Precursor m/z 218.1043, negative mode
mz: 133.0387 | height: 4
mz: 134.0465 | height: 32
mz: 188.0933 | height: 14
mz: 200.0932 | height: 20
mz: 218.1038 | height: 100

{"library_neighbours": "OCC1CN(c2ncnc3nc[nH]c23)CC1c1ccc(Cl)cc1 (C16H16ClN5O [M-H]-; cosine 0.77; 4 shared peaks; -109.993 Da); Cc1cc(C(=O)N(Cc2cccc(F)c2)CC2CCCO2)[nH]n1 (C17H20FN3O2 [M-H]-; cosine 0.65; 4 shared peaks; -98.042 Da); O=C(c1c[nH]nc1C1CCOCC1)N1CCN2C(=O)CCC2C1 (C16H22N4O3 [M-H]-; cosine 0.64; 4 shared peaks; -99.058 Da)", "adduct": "[M-H]-", "formula": "C10H13N5O", "precursor_ion": "C10H12N5O-", "neutral_losses": "H2O (water) to 200.0932; CH2O (formaldehyde) to 188.0933", "diagnostic_ions": "134.0465 = deprotonated adenine", "class": "Organoheterocyclic compounds > Imidazopyrimidines", "np_class": "Alkaloids > Pseudoalkaloids > Purine alkaloids", "groups": "alcohol, imidazole, pyrimidine", "name": "trans-Zeatin", "smiles": "CC(=CCNc1ncnc2nc[nH]c12)CO", "instrument": "Orbitrap ID-X", "collision_energy": "NCE 20%"}
